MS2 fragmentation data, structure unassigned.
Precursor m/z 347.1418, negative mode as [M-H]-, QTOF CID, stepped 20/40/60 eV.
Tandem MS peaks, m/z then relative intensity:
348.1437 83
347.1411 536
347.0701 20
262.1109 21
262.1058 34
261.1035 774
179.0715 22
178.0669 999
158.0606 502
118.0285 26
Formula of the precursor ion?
C18H20FN2O4-
Determine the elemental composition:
C18H21FN2O4
Compound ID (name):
3-{N-cyclopropyl-1-[2-fluoro-5-(2-oxopyrrolidin-1-yl)phenyl]formamido}-2-methylpropanoic acid
Inferred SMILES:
CC(CN(C(=O)c1cc(N2CCCC2=O)ccc1F)C1CC1)C(=O)O
